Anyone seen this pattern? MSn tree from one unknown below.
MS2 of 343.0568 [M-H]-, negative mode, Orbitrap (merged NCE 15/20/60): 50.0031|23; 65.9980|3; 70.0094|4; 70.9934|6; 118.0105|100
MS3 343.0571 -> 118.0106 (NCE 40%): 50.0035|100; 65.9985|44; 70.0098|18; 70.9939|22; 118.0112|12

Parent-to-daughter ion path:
C14H13F2N2O4S- -(C10H11NO3S)-> C4H2F2NO-
Q: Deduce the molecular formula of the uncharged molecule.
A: C14H14F2N2O4S
Q: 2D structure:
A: O=S(=O)(NCc1cc(C(F)F)on1)c1ccc2c(c1)CCCO2
